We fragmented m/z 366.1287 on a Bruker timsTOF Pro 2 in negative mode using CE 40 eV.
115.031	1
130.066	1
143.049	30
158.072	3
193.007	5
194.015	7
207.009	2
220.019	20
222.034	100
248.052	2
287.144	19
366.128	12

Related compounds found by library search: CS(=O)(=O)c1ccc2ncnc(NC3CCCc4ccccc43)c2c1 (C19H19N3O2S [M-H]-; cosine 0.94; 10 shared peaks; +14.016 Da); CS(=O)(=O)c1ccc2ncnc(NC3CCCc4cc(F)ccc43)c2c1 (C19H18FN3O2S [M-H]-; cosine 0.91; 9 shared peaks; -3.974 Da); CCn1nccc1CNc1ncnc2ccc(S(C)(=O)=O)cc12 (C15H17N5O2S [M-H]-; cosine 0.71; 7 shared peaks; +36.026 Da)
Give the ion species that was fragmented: [M-H]-
Possible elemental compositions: C14H27Cl2N5S (-1.2 ppm), C20H21N3O2S (+1.4 ppm), C10H22N7O6P (-2.6 ppm), C25H18FNO (-3.4 ppm), C17H20ClF2N5 (-4.2 ppm); 88 CHNOPSFCl formulas within 10 ppm
Elemental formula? C20H21N3O2S
Contained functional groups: sulfone; benzene ring; pyrimidine
Any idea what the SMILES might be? Cc1ccc2c(c1)C(Nc1ncnc3ccc(S(C)(=O)=O)cc13)CCC2
